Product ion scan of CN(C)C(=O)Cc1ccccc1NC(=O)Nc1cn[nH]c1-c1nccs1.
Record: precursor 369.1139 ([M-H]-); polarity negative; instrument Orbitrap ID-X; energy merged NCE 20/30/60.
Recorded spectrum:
165.0233:999 <C6H5N4S->
107.0357:140 <C4H3N4->
123.9968:76
83.9908:67 <C3H2NS->
369.1135:44 <C17H17N6O2S->
95.9908:40
132.0448:33 <C8H6NO->
